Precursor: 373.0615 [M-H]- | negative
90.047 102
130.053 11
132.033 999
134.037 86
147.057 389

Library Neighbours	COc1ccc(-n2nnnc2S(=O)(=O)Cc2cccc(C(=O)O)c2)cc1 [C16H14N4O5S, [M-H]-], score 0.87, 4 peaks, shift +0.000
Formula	C16H14N4O5S
Groups	carboxylic acid, sulfone, methoxy, benzene ring
Smiles	COc1ccccc1-n1nnnc1S(=O)(=O)Cc1ccc(C(=O)O)cc1
Instrument	Bruker timsTOF Pro 2
Collision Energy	40 eV
Ccs	177.3
